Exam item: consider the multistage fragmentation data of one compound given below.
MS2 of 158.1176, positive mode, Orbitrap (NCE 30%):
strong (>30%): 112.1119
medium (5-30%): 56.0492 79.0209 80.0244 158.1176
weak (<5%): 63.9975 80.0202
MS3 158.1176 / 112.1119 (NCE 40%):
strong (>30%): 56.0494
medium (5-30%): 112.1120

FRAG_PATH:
C8H16NO2+, minus CH2O2 gives C7H14N+
Precursor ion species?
[M+H]+
Formula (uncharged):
C8H15NO2
Connectivity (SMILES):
C1C(C(=O)O)NCCC1(C)C
